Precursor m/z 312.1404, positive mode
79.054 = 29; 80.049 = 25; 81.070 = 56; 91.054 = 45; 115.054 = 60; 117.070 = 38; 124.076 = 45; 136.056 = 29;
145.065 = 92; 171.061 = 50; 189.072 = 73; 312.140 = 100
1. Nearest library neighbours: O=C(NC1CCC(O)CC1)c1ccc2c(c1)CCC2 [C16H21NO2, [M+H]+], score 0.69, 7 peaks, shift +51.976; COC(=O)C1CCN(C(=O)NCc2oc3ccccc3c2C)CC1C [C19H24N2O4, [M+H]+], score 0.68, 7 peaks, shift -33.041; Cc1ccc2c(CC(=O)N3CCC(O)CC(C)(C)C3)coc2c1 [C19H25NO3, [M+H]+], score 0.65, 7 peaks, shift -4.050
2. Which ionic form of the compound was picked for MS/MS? [M+H-H2O]+
3. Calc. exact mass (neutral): 329.1435
4. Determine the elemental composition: C17H20BNO5
5. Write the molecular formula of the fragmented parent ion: C17H19BNO4+
6. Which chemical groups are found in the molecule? amide, benzene ring, furan
7. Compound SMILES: c1ccc2c(CC(NC(=O)C3CC4CCC3O4)B(O)O)coc2c1
8. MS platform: Orbitrap ID-X, MSn scans merged into one pseudo-MS2
9. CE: stepped or merged NCE 20/40/45/60
